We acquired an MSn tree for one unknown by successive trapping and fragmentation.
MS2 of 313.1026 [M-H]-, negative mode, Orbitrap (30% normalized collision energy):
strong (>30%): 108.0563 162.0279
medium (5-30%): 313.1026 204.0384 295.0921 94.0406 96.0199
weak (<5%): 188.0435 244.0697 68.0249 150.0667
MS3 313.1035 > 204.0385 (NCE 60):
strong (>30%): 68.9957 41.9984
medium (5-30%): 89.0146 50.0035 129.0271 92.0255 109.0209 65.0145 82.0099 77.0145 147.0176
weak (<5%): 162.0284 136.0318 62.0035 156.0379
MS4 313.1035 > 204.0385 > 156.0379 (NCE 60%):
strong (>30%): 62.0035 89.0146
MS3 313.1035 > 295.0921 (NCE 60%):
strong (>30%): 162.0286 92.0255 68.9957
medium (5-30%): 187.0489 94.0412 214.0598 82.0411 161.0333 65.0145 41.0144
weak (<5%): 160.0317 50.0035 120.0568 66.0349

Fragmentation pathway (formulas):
C12H12F3N6O- -(C5H7N3)-> C7H5F3N3O- -(CHFO)-> C6H4F2N3-
C12H12F3N6O- -(H2O)-> C12H10F3N6-
What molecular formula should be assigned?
C12H13F3N6O
SMILES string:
FC(F)(F)c1ccnc(NCC2CCC(c3ncn[nH]3)O2)n1
